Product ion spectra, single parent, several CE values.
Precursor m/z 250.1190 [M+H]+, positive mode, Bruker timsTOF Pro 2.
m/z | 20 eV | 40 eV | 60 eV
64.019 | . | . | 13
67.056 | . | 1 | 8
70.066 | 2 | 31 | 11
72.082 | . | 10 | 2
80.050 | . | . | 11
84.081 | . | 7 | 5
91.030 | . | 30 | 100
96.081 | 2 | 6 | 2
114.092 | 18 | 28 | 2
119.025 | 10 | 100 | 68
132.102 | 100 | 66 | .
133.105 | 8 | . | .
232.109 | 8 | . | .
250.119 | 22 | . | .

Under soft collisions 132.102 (C6H14NO2+) leads; under hard collisions 91.030 (C5H3N2+) leads.
Question: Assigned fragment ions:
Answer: 132.102 C6H14NO2+, 119.025 C6H3N2O+, 114.092 C6H12NO+, 91.030 C5H3N2+, 80.050 C5H6N+, 70.066 C4H8N+, 64.019 C4H2N+
Question: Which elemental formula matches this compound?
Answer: C12H15N3O3
Question: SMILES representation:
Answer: CC1CN(C(=O)c2cc(C#N)c[nH]2)CC(CO)O1
